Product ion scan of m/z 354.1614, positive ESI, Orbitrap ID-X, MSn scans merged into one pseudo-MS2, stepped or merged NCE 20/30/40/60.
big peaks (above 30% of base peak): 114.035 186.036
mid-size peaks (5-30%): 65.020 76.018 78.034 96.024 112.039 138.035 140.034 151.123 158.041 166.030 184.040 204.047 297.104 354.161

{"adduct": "[M+H]+", "neutral_mass": "353.1551", "formula": "C17H21F2N3O3", "rdbe": "8", "smiles": "O=C(NC1CC1)C1CCCN(C(=O)c2cccnc2OCC(F)F)C1"}
